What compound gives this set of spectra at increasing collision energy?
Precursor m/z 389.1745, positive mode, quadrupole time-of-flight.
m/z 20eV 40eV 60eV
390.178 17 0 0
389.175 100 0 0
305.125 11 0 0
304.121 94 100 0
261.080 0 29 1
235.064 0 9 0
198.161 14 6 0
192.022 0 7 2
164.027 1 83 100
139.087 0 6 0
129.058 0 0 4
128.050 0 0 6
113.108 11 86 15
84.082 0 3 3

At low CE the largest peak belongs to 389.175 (C20H26ClN4O2+); by high CE, 164.027 (C9H7ClN+) is largest.
Adduct: [M+H]+
Fragments: 304.121 C16H19ClN3O+, 261.080 C14H14ClN2O+, 198.161 C10H20N3O+, 164.027 C9H7ClN+, 113.108 C6H13N2+
Formula: C20H25ClN4O2
Smiles: CC(C(=O)NC1CC1)N1CCN(C(=O)Cc2c[nH]c3ccc(Cl)cc23)CC1
